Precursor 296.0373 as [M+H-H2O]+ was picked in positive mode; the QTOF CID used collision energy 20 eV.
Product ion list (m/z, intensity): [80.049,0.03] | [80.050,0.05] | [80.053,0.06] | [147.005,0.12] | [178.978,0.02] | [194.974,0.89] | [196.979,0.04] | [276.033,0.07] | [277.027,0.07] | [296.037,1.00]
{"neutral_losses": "FH (hydrogen fluoride) to 276.033", "formula": "C11H11F4NO3S", "smiles": "O=S(=O)(c1cc(F)c(F)cc1F)N1CC(F)CC1CO"}
